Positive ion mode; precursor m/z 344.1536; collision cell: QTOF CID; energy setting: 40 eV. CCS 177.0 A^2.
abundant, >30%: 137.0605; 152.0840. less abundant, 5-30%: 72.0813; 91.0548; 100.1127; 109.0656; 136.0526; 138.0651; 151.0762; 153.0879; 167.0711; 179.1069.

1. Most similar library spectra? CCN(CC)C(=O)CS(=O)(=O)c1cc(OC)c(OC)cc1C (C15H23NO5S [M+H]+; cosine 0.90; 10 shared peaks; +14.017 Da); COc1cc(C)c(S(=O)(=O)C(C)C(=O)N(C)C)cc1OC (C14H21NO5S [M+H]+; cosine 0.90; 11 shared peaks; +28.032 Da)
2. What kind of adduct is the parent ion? [M+H]+
3. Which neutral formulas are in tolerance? C18H27Cl2NO (-1.9 ppm), C16H25NO5S (+2.9 ppm), C15H26N3O2PS (-5.9 ppm); 49 CHNOPSFCl formulas within 10 ppm
4. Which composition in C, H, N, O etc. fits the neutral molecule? C16H25NO5S
5. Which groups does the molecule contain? amide; sulfone; methoxy; benzene ring
6. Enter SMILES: CCN(CC)C(=O)C(C)S(=O)(=O)c1cc(OC)c(OC)cc1C
